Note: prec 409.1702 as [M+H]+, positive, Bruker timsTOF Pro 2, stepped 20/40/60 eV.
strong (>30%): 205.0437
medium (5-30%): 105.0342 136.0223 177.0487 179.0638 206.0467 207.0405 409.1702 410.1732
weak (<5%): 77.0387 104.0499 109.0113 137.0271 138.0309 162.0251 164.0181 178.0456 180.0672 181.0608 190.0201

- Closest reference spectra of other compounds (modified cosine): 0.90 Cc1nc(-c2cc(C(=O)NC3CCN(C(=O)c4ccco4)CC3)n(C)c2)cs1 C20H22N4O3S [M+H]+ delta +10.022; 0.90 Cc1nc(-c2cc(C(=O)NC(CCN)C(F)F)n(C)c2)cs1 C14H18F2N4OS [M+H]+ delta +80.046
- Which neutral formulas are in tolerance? C22H24N4O2S (+2.3 ppm), C14H28N6O4S2 (+3.9 ppm), C15H27F3O9 (+5.4 ppm); 154 CHNOPSFCl formulas within 10 ppm
- Best-fit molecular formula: C22H24N4O2S
- Hallmark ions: 105.0342 = benzoyl, 77.0387 = phenyl
- Structure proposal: Cc1nc(-c2cc(C(=O)NC3CCN(C(=O)c4ccccc4)CC3)n(C)c2)cs1
